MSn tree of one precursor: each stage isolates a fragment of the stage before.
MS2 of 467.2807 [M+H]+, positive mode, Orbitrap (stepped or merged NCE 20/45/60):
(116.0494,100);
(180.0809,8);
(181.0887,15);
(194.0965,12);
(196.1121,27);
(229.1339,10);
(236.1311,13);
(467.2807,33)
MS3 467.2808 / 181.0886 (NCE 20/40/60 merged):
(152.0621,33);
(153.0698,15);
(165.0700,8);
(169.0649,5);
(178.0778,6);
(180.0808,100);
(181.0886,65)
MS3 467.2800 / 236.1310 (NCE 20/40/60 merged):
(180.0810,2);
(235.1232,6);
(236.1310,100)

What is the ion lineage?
C30H35N4O+, minus C17H24N3O gives C13H11N+
C30H35N4O+, minus C14H19N2O gives C16H16N2+
Formula	C30H34N4O
Class	Diazinanes / Piperazines
Smiles	N#Cc1ccc(CNC(=O)CCCCCN2CCN(c3ccccc3-c3ccccc3)CC2)cc1
Name	4-(1,1'-Biphenyl)-2-yl-N-((4-cyanophenyl)methyl)-1-piperazinehexanamide
